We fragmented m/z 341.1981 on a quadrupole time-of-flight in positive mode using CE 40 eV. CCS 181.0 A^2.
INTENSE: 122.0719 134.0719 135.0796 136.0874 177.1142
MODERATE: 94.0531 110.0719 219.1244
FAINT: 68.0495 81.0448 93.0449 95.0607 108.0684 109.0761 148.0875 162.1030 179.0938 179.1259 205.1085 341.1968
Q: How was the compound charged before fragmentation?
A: [M+H]+
Q: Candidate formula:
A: C19H24N4O2
Q: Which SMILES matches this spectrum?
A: Cc1nccc(N2CCN(C(=O)COc3c(C)cccc3C)CC2)n1
Q: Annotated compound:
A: 2-(2,6-dimethylphenoxy)-1-[4-(2-methylpyrimidin-4-yl)piperazin-1-yl]ethan-1-one
